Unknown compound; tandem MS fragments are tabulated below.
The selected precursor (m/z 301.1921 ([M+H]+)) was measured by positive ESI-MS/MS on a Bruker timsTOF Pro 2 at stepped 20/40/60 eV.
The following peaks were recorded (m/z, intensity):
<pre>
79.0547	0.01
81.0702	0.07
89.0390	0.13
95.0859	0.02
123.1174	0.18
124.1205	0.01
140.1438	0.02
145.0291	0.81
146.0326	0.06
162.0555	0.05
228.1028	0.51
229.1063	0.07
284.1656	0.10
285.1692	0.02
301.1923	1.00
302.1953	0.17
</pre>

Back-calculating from [M+H]+, 301.1921 - 1.0073 yields a neutral mass of 300.1848 Da.
Entry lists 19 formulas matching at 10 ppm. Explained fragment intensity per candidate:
C10H26ClFN6O +2.5 ppm, 63%
C9H26FN6O2P +3.1 ppm, 64%
C18H24N2O2 +3.5 ppm, 85%
C8H22F2N8O2 +4.8 ppm, 27%
Top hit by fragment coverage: C18H24N2O2 [+3.5 ppm, RDBE 8]
Reading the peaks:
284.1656 C18H22NO2+, loss of ammonia (H3N)
228.1028 C14H14NO2+, loss of C4H11N
162.0555 C9H8NO2+, loss of C9H17N
145.0291 C9H5O2+, loss of C9H20N2
123.1174 C9H15+, loss of C9H10N2O2
89.0390 C7H5+, loss of C11H20N2O2
81.0702 C6H9+, loss of C12H16N2O2
Formula C18H24N2O2 - structure CC1(C)CC(NC(=O)c2cc3ccccc3o2)CC(C)(C)N1.
